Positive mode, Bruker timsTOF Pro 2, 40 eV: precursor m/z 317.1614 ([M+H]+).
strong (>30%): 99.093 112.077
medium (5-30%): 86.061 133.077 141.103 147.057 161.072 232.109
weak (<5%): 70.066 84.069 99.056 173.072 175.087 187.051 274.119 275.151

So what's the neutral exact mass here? 316.1535. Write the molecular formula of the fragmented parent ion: C16H21N4O3+. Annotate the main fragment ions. 112.077 C6H10NO+; 99.093 C5H11N2+; 86.061 C4H8NO+. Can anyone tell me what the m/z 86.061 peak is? C4H8NO+. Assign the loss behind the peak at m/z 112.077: C10H11N3O2. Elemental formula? C16H20N4O3. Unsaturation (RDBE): 9. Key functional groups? amide; lactam; tertiary amine; benzene ring. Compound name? 4-[2-(7-methyl-5-oxo-1,4-diazepan-1-yl)acetyl]-1,2,3,4-tetrahydroquinoxalin-2-one. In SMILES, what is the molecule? CC1CC(=O)NCCN1CC(=O)N1CC(=O)Nc2ccccc21.
